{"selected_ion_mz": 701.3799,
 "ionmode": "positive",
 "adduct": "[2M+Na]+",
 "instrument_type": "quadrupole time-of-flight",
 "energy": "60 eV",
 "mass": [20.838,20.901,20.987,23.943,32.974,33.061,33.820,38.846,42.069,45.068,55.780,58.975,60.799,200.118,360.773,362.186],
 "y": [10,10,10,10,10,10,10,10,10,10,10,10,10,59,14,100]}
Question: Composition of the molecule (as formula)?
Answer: C20H25N3O2
Question: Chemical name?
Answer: 2-(3-methylphenoxy)-1-[4-(6-methylpyridin-2-yl)piperazin-1-yl]propan-1-one
Question: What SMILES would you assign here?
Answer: Cc1cccc(OC(C)C(=O)N2CCN(c3cccc(C)n3)CC2)c1
